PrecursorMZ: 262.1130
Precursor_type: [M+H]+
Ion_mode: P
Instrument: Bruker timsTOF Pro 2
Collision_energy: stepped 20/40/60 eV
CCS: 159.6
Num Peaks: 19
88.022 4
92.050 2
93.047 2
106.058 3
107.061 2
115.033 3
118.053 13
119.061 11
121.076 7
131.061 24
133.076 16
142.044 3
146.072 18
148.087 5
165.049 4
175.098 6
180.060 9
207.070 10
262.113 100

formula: C12H15N5S
smiles: CCc1nsc(N2CCC(c3cnccn3)C2)n1
name: 2-[1-(3-ethyl-1,2,4-thiadiazol-5-yl)pyrrolidin-3-yl]pyrazine
